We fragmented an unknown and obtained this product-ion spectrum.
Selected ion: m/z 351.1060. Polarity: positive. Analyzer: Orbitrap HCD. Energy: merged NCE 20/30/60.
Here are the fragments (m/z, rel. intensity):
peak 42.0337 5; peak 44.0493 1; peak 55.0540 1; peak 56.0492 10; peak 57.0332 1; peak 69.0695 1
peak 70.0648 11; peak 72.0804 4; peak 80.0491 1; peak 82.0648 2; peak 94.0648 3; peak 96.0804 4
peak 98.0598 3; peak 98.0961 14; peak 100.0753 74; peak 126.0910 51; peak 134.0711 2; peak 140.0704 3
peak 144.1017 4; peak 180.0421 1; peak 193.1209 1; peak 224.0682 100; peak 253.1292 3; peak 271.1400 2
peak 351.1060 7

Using [M+H]+, the arithmetic 351.1060 - 1.0073 gives 350.0987 Da for M.
Candidates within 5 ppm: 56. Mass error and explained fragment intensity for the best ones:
C9H21F2N4O4PS -0.6 ppm, 99%
C11H19N4O7P -1.2 ppm, 100%
C12H19ClN4O6 -1.7 ppm, 100%
C13H14N6O6 +3.5 ppm, 98%
Coverage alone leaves C11H19N4O7P and C12H19ClN4O6 tied. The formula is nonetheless C11H19N4O7P (-1.2 ppm, RDBE 5).
Fragment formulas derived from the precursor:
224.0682 C7H15NO5P+, loss of C4H5N3O2
126.0910 C7H12NO+, loss of C4H8N3O6P
100.0753 C5H10NO+, loss of C6H10N3O6P; methylene-morpholinium
98.0961 C6H12N+, loss of C5H8N3O7P
70.0648 C4H8N+, loss of C7H12N3O7P
Fragment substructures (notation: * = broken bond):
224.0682 *CC(CN1CCOCC1)OP(=O)(O)O
126.0910 *CC(*)CN1CCOCC1
100.0753 *CN1CCOCC1
Pretty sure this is Dextrorotation nimorazole phosphate ester, C11H19N4O7P, SMILES Cc1ncc([N+](=O)[O-])n1CC(CN1CCOCC1)OP(=O)(O)O.
